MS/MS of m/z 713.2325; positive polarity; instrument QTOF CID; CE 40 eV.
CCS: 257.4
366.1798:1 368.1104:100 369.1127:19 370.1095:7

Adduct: [2M+Na]+
Formula: C16H21F2NO3S
